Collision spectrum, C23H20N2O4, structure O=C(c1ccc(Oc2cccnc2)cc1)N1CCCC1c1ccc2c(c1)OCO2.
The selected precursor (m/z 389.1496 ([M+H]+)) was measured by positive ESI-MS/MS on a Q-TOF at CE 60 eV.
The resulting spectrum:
Dominant at m/z 115.055,142.065,171.068,198.056.
Intermediate at m/z 117.070,141.058,170.061.
CCS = 185.6
